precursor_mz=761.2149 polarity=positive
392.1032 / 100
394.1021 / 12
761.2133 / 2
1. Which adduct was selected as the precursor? [2M+Na]+
2. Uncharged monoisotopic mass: 369.1132
3. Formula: C21H20ClNO3
4. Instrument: Bruker timsTOF Pro 2
5. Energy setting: 20 eV
6. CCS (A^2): 286.0
